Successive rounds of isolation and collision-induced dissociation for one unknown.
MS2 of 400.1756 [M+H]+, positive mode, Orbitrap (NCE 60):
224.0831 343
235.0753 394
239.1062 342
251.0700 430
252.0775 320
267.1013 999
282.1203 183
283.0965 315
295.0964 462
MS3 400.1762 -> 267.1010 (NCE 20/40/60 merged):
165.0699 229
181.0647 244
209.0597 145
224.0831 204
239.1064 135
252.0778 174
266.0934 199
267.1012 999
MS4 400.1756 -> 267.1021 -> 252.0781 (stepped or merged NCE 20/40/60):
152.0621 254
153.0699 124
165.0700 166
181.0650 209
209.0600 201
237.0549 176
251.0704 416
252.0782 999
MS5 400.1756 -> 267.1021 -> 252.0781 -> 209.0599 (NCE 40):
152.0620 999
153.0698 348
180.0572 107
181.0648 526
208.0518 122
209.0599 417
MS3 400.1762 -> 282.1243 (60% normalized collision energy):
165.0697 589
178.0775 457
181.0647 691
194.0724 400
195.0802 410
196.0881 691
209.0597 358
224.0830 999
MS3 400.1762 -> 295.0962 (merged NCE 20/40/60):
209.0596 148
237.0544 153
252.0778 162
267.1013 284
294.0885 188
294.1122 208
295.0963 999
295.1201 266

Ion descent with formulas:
C22H26NO6+ -(C5H11NO3)-> C17H15O3+ -(CH3)-> C16H12O3+ -(C2H3O)-> C14H9O2+
C22H26NO6+ -(C4H8NO3)-> C18H18O3+
C22H26NO6+ -(C4H11NO2)-> C18H15O4+
Question: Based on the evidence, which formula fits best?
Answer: C22H25NO6
Question: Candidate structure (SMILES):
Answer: COc1cc2c(c(OC)c1OC)-c1ccc(OC)c(=O)cc1C(NC(C)=O)CC2
Question: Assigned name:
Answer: colchicine
